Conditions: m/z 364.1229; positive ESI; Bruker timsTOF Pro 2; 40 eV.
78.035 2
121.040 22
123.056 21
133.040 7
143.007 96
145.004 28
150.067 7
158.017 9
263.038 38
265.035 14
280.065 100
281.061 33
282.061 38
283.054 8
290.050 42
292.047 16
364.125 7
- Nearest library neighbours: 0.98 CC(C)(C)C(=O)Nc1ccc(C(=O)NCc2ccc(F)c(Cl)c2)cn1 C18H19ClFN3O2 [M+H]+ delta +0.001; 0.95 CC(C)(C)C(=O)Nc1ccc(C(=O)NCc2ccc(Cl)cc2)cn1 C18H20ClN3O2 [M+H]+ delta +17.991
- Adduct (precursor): [M+H]+
- What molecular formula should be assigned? C18H19ClFN3O2
- Structural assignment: CC(C)(C)C(=O)Nc1ccc(C(=O)NCc2ccc(Cl)cc2F)cn1
